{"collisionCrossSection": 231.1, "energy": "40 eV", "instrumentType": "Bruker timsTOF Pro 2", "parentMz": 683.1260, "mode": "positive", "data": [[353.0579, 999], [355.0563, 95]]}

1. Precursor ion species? [2M+Na]+
2. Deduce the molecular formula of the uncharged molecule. C16H14N2O4S
